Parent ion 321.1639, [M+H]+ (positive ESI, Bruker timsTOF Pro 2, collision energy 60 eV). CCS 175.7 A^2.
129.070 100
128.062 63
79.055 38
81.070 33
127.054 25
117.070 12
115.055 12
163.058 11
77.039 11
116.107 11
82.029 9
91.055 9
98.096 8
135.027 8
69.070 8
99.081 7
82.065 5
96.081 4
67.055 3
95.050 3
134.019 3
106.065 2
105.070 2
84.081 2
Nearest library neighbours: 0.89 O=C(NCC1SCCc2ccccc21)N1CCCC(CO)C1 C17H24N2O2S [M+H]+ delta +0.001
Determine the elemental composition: C17H24N2O2S
Determine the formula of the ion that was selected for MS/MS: C17H25N2O2S+
What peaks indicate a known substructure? 91.055 = benzyl/tropylium; 77.039 = phenyl
Predicted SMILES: O=C(NCC1SCCc2ccccc21)N1CCC(CO)CC1
